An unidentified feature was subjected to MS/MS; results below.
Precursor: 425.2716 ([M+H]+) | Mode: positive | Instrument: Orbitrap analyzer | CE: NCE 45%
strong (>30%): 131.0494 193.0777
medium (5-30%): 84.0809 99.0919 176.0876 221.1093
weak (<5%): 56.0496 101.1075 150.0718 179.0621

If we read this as [M+H]+, the neutral should be 425.2716 - 1.0073 = 424.2643 Da.
Elemental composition C25H33FN4O (+1.1 ppm, RDBE 11), picked from 30 formulas within 5 ppm.
The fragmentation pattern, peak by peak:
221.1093 C12H14FN2O+, loss of C13H20N2
193.0777 C10H10FN2O+, loss of C15H24N2
176.0876 C11H11FN+, loss of C14H23N3O
131.0494 C9H7O+, loss of C16H27FN4
99.0919 C5H11N2+, loss of C20H23FN2O
84.0809 C5H10N+, loss of C20H24FN3O; tetrahydropyridinium (piperidine type)
56.0496 C3H6N+, loss of C22H28FN3O
The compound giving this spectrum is Camicinal, C25H33FN4O, SMILES C1CN(C(=O)Cc2ccc(CN3CCNC(C)C3)cc2)CCC1Nc1cccc(F)c1.
